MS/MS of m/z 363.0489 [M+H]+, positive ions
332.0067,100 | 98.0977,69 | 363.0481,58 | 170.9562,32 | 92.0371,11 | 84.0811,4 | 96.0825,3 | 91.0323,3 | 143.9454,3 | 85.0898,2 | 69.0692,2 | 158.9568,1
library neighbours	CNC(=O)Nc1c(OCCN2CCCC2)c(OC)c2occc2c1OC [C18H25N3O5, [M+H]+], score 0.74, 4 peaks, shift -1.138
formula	C12H19BrN4O2S
precursor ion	C12H20BrN4O2S+
diagnostic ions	84.0811 = tetrahydropyridinium (piperidine type)
smiles	CNCC1CCN(S(=O)(=O)c2cc(Br)cnc2N)CC1
name	5-bromo-3-({4-[(methylamino)methyl]piperidin-1-yl}sulfonyl)pyridin-2-amine
instrument	Bruker timsTOF Pro 2
collision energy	20/40/60 eV combined
ccs	173.5
